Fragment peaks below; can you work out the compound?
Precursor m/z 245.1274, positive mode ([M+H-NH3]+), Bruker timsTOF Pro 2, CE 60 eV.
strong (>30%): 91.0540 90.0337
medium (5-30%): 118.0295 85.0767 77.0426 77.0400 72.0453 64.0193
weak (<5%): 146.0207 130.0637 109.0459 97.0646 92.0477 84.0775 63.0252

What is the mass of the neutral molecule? 261.1477. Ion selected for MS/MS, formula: C14H17N2O2+. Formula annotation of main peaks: 97.0646 C6H9O+, 92.0477 C6H6N+, 90.0337 C6H4N+, 72.0453 C3H6NO+, 64.0193 C4H2N+. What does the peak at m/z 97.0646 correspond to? C6H9O+. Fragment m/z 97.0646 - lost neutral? C8H8N2O. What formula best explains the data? C14H19N3O2. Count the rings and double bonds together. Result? 7. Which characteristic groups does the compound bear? amide, urea, benzene ring, piperidine. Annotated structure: CC1CCCN(C(=O)c2cccc(NC(N)=O)c2)C1.
